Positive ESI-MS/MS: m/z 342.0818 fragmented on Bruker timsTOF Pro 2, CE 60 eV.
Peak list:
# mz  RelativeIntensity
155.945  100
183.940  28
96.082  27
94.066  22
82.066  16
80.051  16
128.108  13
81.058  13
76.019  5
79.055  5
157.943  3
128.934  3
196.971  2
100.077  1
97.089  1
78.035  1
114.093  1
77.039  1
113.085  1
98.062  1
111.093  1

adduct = [M+H]+
fragments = 183.940 C6H3BrNO+, 155.945 C5H3BrN+, 128.108 C7H14NO+, 96.082 C6H10N+, 94.066 C6H8N+, 82.066 C5H8N+, 81.058 C5H7N+, 80.051 C5H6N+
formula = C14H20BrN3O2
groups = amide, methoxy, tertiary amine, pyridine, pyrrolidine, aryl bromide
smiles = COC1CC(CN(C)C(=O)c2cncc(Br)c2)N(C)C1
